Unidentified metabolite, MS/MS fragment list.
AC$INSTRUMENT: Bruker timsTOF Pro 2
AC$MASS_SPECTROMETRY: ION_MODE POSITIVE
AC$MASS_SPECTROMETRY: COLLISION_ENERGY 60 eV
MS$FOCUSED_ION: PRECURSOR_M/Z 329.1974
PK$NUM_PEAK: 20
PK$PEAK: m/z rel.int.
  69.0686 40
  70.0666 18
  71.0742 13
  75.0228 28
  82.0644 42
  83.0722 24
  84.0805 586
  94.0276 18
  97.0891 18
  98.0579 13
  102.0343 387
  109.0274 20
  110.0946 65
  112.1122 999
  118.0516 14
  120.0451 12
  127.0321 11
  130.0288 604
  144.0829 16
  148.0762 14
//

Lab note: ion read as [M+H]+, so M = 329.1974 - 1.0073 = 328.1901 Da.
30 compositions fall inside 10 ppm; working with C18H24N4O2 (+0.6 ppm; RDBE 9).
The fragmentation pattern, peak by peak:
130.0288 C8H4NO+, loss of C10H21N3O
112.1122 C7H14N+, loss of C11H11N3O2
110.0946 C7H12N+, loss of C11H13N3O2
102.0343 C7H4N+, loss of C11H21N3O2
84.0805 C5H10N+, loss of C13H15N3O2; tetrahydropyridinium (piperidine type)
82.0644 C5H8N+, loss of C13H17N3O2
69.0686 C5H9+, loss of C13H16N4O2
Matched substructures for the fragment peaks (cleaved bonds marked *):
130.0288 *C(=O)c1ccc(C#N)cc1
112.1122 *C1CCN(CC)CC1
110.0946 *C1CCN(CC)CC1
102.0343 *c1ccc(C#N)cc1
Output: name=2-[(4-cyanophenyl)formamido]-N-(1-ethylpiperidin-4-yl)-N-methylacetamide; formula=C18H24N4O2; smiles=CCN1CCC(N(C)C(=O)CNC(=O)c2ccc(C#N)cc2)CC1
